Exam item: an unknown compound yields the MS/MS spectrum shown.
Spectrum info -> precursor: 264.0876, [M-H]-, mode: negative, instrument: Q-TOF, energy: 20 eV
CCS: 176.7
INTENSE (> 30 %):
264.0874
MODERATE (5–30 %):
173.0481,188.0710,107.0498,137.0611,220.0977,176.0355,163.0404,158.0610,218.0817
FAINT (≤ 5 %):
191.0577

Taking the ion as [M-H]-, the neutral mass is 264.0876 + 1.0073 = 265.0949 Da.
18 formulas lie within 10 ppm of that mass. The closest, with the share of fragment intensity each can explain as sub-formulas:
C13H15NO5 -0.6 ppm, 100%
C8H16ClN5O3 +2.7 ppm, 97%
C7H16N5O4P +3.3 ppm, 100%
Fragment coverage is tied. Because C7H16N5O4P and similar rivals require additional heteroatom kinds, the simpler C13H15NO5 is chosen (-0.6 ppm; RDBE 7).
Sub-formulas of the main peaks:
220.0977 C12H14NO3-, loss of carbon dioxide (CO2)
188.0710 C11H10NO2-, loss of C2H4O3
176.0355 C9H6NO3-, loss of C4H8O2
173.0481 C10H7NO2-, loss of C3H7O3
163.0404 C9H7O3-, loss of C4H7NO2
137.0611 C8H9O2-, loss of C5H5NO3
107.0498 C7H7O-, loss of C6H7NO4
Give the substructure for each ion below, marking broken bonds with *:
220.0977 *C1(NC(=O)c2ccc(OC)cc2OC)CC1
163.0404 *C(=O)c1ccc(OC)cc1OC
137.0611 *c1ccc(OC)cc1OC
Taken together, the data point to 1-(2,4-dimethoxybenzamido)cyclopropane-1-carboxylic acid (C13H15NO5; O=C(O)C1(NC(=O)c2ccc(OC)cc2OC)CC1).
